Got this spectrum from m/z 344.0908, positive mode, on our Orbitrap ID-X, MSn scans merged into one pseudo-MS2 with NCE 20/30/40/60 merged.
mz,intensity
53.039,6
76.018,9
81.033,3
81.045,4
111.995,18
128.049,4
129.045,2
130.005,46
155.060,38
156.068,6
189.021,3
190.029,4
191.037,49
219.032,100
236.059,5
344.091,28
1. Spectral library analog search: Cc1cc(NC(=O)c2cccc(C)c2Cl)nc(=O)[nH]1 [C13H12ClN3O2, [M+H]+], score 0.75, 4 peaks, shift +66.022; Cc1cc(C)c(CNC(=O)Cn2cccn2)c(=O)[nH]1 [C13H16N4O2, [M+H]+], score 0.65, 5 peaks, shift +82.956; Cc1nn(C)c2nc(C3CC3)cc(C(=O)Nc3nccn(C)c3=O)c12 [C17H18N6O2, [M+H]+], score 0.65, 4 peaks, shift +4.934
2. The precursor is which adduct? [M+H]+
3. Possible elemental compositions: C16H14ClN5O2 (-0.2 ppm), C11H11F2N7O4 (-1.6 ppm), C14H15F6NS (+1.7 ppm), C10H15F2N3O8 (+2.3 ppm), C11H14ClF4N5O (+3.6 ppm); 41 CHNOPSFCl formulas within 5 ppm
4. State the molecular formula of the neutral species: C16H14ClN5O2
5. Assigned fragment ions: 219.032 C11H8ClN2O+; 191.037 C10H8ClN2+; 155.060 C10H7N2+
6. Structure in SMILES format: O=c1c2c(nc3ccc(Cl)cn13)CCN(C(=O)Cn1cccn1)C2
